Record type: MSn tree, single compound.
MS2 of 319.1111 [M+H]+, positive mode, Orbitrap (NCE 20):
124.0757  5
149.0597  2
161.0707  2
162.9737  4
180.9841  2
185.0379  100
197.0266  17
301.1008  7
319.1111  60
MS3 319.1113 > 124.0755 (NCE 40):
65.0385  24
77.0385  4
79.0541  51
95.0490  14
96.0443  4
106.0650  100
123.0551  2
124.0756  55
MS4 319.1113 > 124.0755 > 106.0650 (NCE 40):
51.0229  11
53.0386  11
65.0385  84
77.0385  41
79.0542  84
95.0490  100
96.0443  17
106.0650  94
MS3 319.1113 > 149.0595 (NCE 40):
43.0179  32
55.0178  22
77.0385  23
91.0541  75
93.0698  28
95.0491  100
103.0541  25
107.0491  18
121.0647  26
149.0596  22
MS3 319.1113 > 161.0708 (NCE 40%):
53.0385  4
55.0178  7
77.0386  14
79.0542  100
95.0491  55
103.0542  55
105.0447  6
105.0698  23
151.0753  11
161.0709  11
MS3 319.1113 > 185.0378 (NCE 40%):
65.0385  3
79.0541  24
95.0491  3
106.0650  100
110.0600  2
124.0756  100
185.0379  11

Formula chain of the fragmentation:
C16H19N2O3S+ -(C9H10O)-> C7H9N2O2S+
Molecular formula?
C16H18N2O3S
SMILES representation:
Cc1cccnc1CNS(=O)(=O)c1ccc2c(c1)CC(C)O2
